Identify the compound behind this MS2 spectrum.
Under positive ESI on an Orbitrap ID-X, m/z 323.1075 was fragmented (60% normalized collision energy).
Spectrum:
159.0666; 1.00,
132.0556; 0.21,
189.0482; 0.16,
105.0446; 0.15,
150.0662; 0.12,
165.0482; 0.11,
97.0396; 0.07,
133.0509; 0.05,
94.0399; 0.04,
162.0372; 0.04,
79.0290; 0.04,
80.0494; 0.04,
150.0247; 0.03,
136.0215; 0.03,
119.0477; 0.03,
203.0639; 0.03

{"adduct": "[M+H]+", "neutral_mass": "322.1001", "formula": "C16H14N6S", "smiles": "CN(c1nc2ccccc2s1)C1CN(c2nccnc2C#N)C1"}
